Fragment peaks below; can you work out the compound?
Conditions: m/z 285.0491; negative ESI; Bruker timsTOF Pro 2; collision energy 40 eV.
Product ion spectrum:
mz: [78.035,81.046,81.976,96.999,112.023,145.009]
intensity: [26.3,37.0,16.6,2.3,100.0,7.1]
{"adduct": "[M-H]-", "formula": "C10H14N4O2S2", "smiles": "Cc1nc(CNS(=O)(=O)c2cnn(C)c2)sc1C"}
